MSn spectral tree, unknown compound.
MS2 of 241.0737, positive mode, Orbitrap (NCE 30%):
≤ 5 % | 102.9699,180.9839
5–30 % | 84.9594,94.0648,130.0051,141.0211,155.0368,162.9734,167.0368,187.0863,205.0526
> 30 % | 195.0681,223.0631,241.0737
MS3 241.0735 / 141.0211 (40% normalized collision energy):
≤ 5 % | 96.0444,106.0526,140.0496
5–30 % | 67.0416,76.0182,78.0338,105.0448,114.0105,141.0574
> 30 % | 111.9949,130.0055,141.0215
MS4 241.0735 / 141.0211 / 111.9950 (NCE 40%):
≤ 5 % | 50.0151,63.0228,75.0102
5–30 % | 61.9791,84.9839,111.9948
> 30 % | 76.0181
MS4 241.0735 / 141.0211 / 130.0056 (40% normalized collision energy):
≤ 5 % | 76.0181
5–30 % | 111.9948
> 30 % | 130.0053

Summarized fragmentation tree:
C11H14ClN2O2+, minus C5H8O2 gives C6H6ClN2+, minus CH3N gives C5H3ClN+
Which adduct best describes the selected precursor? [M+H]+. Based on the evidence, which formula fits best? C11H13ClN2O2. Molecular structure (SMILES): O=C(O)C1CCCN(c2ncccc2Cl)C1.
